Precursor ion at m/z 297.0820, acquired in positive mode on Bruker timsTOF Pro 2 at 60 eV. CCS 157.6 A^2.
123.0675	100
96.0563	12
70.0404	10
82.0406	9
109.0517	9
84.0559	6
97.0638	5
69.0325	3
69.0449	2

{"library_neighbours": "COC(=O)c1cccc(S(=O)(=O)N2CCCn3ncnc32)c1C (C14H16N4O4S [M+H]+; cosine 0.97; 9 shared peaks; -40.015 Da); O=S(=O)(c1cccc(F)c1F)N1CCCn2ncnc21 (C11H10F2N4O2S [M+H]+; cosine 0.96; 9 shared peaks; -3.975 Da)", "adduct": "[M+H]+", "formula": "C12H13FN4O2S", "smiles": "Cc1ccc(F)c(S(=O)(=O)N2CCCn3ncnc32)c1"}
